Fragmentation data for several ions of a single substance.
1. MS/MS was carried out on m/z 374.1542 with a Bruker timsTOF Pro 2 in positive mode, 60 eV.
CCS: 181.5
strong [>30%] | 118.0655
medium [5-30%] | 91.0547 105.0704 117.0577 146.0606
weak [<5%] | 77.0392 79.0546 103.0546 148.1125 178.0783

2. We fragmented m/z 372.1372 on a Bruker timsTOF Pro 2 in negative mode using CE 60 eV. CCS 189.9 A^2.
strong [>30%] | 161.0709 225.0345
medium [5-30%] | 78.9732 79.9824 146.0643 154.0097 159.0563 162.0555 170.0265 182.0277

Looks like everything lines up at 373.1469 from 374.1542 as [M+H]+; 373.1445 from 372.1372 as [M-H]- neutral.
- What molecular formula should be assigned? C19H23N3O3S
- Assign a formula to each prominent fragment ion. from the [M+H]+ precursor, 146.0606 C9H8NO+, 118.0655 C8H8N+, 117.0577 C8H7N+, 105.0704 C8H9+, 91.0547 C7H7+
- Translate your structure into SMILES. CN(C)Cc1ccccc1CNS(=O)(=O)c1ccc2c(c1)C(=O)NCC2
